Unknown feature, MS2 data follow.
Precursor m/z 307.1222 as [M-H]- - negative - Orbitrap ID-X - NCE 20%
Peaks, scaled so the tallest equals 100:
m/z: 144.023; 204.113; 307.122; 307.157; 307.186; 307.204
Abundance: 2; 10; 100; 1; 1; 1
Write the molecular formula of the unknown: C14H20N4O2S
Structural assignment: COCc1nnc(NC(=O)C(CC(C)C)n2cccc2)s1
